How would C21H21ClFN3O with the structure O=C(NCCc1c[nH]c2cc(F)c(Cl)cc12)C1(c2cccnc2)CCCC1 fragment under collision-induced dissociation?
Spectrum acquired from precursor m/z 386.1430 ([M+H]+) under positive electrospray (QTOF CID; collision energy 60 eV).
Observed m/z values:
+++ (over 30%): 146.097,161.064,118.066,92.050,119.073. ++ (5 to 30%): 144.082,117.058,196.033.
